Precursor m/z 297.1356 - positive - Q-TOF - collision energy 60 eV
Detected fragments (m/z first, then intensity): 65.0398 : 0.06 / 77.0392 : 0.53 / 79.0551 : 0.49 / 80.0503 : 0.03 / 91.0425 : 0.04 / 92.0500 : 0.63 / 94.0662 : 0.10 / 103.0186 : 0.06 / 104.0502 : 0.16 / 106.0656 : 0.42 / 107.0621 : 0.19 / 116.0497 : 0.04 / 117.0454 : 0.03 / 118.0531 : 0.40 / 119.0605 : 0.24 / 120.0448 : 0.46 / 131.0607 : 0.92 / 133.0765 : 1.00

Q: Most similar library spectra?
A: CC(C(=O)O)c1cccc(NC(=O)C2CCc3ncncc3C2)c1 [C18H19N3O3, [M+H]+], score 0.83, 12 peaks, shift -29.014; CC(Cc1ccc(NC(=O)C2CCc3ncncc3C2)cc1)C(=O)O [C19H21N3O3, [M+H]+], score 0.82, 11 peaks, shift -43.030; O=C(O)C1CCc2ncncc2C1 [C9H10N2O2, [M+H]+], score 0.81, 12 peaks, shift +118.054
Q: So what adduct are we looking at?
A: [M+H]+
Q: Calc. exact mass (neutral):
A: 296.1273
Q: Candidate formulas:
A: C13H25FO2S2 (+1.1 ppm), C16H16N4O2 (+3.4 ppm), C11H14F2N8 (-8.9 ppm), C14H26Cl2O2 (-9.0 ppm); 29 CHNOPSFCl formulas within 10 ppm
Q: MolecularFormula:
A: C16H16N4O2
Q: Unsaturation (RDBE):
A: 11
Q: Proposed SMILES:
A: NC(=O)c1ccc(NC(=O)C2CCc3ncncc3C2)cc1
